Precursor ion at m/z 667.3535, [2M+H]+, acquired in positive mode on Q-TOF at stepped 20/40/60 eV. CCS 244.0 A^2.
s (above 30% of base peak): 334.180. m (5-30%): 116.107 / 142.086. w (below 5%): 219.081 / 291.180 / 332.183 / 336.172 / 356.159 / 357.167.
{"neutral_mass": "333.1722", "formula": "C14H27N3O4S", "fragments": "334.180 C14H28N3O4S+, 142.086 C7H12NO2+, 116.107 C6H14NO+", "smiles": "CCC1COCCN1C(=O)NCC1CCN(S(C)(=O)=O)CC1"}
